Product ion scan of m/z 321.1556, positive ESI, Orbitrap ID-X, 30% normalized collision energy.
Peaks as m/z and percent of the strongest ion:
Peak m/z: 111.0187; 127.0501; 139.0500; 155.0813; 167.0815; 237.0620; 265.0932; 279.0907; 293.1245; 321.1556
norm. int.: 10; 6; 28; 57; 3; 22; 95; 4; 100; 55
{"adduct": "[M+H]+", "formula": "C15H20N4O4", "smiles": "n1(-c2nc(OCC)cc(OCC)n2)ncc(C(=O)OCC)c1C"}
